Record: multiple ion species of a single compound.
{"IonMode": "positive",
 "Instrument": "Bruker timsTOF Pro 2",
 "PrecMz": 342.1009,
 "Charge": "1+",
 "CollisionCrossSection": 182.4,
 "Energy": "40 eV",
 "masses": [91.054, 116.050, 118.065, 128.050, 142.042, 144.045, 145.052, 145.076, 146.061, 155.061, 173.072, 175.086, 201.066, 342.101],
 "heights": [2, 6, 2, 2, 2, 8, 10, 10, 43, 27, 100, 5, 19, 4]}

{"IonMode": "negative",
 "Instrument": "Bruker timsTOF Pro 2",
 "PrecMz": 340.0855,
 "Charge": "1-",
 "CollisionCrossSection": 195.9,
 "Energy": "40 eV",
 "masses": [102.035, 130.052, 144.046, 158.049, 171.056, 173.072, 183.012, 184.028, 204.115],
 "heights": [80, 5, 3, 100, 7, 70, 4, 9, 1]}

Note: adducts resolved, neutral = 341.0936 from 342.1009 as [M+H]+, 341.0928 from 340.0855 as [M-H]-.
What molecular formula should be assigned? C18H16ClN3O2
Can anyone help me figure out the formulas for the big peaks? from the [M-H]- precursor, 173.072 C10H9N2O-; 171.056 C10H7N2O-; 144.046 C9H6NO-; 130.052 C8H6N2-; 102.035 C7H4N-
What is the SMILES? Cc1ccc(NC(=O)Cc2nn(C)c(=O)c3ccccc23)cc1Cl
